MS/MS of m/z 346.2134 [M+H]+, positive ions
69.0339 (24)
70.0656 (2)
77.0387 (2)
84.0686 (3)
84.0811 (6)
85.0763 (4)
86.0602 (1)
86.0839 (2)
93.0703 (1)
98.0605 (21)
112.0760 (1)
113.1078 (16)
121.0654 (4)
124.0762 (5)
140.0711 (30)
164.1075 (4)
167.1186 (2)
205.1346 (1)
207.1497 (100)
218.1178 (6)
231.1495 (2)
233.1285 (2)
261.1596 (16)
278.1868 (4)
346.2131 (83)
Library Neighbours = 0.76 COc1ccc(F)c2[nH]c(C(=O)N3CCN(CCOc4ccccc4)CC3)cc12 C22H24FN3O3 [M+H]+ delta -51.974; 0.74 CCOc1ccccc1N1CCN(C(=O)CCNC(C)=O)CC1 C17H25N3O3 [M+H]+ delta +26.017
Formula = C19H27N3O3
Fragments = 261.1596 C15H21N2O2+; 207.1497 C12H19N2O+; 140.0711 C7H10NO2+; 98.0605 C5H8NO+; 69.0339 C4H5O+
Rdbe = 8
Smiles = O=C(NCCC(=O)N1CCN(CCOc2ccccc2)CC1)C1CC1
Instrument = Bruker timsTOF Pro 2
Collision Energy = 20/40/60 eV combined
Ccs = 180.9
